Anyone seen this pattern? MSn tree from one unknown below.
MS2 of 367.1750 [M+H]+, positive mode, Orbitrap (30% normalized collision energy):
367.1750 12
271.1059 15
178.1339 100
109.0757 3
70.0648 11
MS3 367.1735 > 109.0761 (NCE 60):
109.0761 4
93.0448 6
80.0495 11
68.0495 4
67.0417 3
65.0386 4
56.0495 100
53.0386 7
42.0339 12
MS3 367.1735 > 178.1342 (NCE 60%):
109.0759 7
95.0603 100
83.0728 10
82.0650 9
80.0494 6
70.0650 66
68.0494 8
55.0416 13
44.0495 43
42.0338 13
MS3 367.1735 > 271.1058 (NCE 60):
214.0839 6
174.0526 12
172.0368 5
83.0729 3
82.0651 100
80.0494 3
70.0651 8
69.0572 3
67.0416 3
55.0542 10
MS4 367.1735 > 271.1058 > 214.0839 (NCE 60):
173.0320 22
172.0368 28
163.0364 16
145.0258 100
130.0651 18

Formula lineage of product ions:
C18H22F3N4O+ -(C12H13F3N2O)-> C6H9N2+
C18H22F3N4O+ -(C8H6F3NO)-> C10H16N3+
C18H22F3N4O+ -(C5H8N2)-> C13H14F3N2O+ -(C2H3NO)-> C11H11F3N+
FORMULA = C18H21F3N4O
SMILES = n1(C)nccc1C1CCCN(CC(=O)Nc2cccc(C(F)(F)F)c2)C1
